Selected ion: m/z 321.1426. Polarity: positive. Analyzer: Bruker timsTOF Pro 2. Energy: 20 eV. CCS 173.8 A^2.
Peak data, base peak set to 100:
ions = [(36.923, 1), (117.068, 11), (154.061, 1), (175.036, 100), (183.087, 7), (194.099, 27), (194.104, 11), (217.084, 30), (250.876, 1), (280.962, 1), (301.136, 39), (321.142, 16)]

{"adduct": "[M+H]+", "formula": "C14H19F3N2O3", "smiles": "CC(C)Oc1ccc(CNC(=O)NCCO)c(C(F)(F)F)c1", "name": "3-(2-hydroxyethyl)-1-{[4-(propan-2-yloxy)-2-(trifluoromethyl)phenyl]methyl}urea"}
